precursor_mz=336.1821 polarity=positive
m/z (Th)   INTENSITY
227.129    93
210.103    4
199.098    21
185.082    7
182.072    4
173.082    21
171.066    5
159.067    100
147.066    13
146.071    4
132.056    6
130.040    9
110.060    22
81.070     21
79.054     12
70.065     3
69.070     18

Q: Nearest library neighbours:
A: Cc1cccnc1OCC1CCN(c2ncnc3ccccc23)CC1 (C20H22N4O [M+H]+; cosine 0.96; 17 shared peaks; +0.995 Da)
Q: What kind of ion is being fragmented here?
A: [M+H]+
Q: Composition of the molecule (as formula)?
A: C19H21N5O
Q: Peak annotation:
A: 227.129 C13H15N4+, 199.098 C11H11N4+, 173.082 C9H9N4+, 159.067 C8H7N4+, 147.066 C7H7N4+, 110.060 C6H8NO+, 81.070 C6H9+, 69.070 C5H9+
Q: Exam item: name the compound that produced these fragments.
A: 3-methyl-4-[(1-{pyrido[3,4-d]pyrimidin-4-yl}piperidin-4-yl)methoxy]pyridine
Q: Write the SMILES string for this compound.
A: Cc1cnccc1OCC1CCN(c2ncnc3cnccc23)CC1
Q: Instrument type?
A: Orbitrap ID-X
Q: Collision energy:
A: NCE 60%
